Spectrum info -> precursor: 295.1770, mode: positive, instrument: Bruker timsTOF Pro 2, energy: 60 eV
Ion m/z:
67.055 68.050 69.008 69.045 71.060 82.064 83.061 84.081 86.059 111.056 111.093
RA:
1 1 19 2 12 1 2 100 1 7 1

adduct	[M+H]+
neutral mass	294.1692
candidate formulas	C14H22N4O3 (+1.8 ppm), C14H30O2S2 (+3.4 ppm), C12H19FN8 (-6.6 ppm), C14H25ClF2N2 (+7.8 ppm); 13 CHNOPSFCl formulas within 10 ppm
formula	C14H22N4O3
fragments	111.056 C5H7N2O+, 84.081 C5H10N+, 71.060 C3H7N2+, 69.008 C2HN2O+
smiles	CCc1noc(CCCC(=O)NC2CCCCNC2=O)n1
